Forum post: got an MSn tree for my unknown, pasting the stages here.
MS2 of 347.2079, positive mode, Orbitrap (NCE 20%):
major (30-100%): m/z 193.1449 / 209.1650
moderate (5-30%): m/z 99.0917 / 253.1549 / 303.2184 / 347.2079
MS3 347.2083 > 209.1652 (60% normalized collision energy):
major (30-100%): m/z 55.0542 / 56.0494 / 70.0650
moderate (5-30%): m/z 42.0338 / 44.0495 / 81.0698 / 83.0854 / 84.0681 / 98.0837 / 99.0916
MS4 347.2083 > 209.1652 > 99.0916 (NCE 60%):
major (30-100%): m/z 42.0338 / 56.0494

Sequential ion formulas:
C18H27N4O3+ -(C6H6N2O2)-> C12H21N2O+ -(C7H10O)-> C5H11N2+
Precursor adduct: [M+H]+. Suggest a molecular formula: C18H26N4O3. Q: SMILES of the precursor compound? C1(C(C(=O)O)C(=O)N2CCN(CCc3cnccn3)CC2)CCCC1.
